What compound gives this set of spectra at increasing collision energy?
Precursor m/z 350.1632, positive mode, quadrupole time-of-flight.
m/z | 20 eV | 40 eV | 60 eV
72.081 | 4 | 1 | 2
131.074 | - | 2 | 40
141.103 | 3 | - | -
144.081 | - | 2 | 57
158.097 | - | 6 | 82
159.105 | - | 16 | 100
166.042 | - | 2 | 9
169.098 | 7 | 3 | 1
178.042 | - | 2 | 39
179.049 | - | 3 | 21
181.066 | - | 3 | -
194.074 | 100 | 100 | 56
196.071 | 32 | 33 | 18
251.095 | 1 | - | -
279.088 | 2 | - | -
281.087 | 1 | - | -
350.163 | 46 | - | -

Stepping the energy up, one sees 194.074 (C11H13ClN+) lose its lead to 159.105 (C11H13N+).
Question: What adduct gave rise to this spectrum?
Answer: [M+H]+
Question: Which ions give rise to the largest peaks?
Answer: 194.074 C11H13ClN+; 178.042 C10H9ClN+; 159.105 C11H13N+; 158.097 C11H12N+; 144.081 C10H10N+; 131.074 C9H9N+
Question: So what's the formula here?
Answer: C18H24ClN3O2
Question: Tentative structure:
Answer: Cc1c(Cl)ccc2c1N(CC(=O)NCC(=O)N1CCCC1)CCC2
